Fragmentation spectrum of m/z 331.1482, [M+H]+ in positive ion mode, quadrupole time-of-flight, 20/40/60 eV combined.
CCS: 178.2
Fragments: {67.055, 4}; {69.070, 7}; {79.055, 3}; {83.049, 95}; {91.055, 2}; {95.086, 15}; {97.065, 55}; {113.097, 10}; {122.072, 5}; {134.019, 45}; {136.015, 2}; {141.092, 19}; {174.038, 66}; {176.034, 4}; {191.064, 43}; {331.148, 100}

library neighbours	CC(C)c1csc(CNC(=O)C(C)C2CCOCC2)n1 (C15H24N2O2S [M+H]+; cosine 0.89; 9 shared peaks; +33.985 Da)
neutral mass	330.1402
candidate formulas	C10H24ClFN6OS (+1.3 ppm), C18H22N2O2S (+2.2 ppm), C15H20F6O (-2.8 ppm), C14H28ClFO3S (-6.8 ppm), C11H22F3N4O2P (-7.0 ppm); 59 CHNOPSFCl formulas within 10 ppm
formula	C18H22N2O2S
fragments	191.064 C10H11N2S+; 174.038 C10H8NS+; 141.092 C8H13O2+; 97.065 C6H9O+; 83.049 C5H7O+
name	2-(oxan-4-yl)-N-[(4-phenyl-1,3-thiazol-2-yl)methyl]propanamide
smiles	CC(C(=O)NCc1nc(-c2ccccc2)cs1)C1CCOCC1
